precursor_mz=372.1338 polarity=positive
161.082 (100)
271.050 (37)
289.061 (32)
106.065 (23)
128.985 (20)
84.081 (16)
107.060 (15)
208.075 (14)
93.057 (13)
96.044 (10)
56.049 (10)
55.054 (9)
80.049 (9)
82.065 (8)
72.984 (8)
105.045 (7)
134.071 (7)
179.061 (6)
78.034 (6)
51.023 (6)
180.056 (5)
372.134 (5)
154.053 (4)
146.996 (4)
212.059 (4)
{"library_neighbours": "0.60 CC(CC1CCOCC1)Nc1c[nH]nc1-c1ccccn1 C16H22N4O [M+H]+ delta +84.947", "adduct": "[M+H]+", "candidate_formulas": "C17H18ClN7O (+1.0 ppm), C16H22ClF4NO2 (-2.7 ppm), C11H19F6N3O4 (-3.9 ppm), C12H26N3O6PS (-4.0 ppm), C13H26ClN3O5S (-4.4 ppm); 48 CHNOPSFCl formulas within 5 ppm", "formula": "C17H18ClN7O", "smiles": "O=C(Nc1cn[nH]c1-c1ccccn1)c1nn(C2CCNCC2)cc1Cl", "instrument": "Orbitrap ID-X, MSn scans merged into one pseudo-MS2", "collision_energy": "stepped or merged NCE 20/30/40/60"}
